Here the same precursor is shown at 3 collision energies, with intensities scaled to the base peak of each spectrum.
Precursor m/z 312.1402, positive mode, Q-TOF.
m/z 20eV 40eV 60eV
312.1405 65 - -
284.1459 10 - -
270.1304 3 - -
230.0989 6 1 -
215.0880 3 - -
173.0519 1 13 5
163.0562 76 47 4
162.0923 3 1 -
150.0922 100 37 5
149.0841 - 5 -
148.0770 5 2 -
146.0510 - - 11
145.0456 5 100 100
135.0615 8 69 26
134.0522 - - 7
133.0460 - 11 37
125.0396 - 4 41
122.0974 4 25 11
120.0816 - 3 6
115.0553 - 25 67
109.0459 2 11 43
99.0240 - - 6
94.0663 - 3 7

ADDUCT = [M+H-CH3OH]+
FORMULA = C20H22FNO3
NAME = 1-[(1R,2R)-2-(4-fluorophenyl)cyclopropanecarbonyl]-2-[5-(methoxymethyl)furan-2-yl]pyrrolidine
SMILES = COCc1ccc(C2CCCN2C(=O)C2CC2c2ccc(F)cc2)o1
